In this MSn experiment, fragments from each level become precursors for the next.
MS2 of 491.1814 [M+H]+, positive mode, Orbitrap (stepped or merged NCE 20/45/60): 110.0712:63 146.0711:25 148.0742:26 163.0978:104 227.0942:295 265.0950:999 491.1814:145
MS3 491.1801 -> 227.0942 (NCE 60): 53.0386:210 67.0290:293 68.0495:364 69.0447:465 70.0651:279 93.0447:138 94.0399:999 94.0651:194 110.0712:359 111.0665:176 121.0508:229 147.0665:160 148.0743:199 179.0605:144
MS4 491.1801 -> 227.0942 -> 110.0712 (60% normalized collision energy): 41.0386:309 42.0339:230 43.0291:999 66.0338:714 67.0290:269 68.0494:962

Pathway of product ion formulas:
C23H23F4N6O2+ -(C14H11F3N2)-> C9H12FN4O2+
formula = C23H22F4N6O2
smiles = Cc1cc(C(C)Nc2nccc(N3C(=O)OCC3C(C)F)n2)ncc1-c1ccnc(C(F)(F)F)c1
